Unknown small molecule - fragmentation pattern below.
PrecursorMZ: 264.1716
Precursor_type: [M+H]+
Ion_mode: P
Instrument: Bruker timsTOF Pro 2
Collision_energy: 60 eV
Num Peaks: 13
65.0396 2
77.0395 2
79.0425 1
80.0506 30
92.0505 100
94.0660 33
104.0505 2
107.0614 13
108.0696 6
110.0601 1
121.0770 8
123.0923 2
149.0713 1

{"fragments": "121.0770 C7H9N2+; 107.0614 C6H7N2+; 94.0660 C6H8N+; 92.0505 C6H6N+; 80.0506 C5H6N+", "formula": "C14H21N3O2", "smiles": "COCC1CCC1NC(=O)N(C)Cc1cccnc1"}
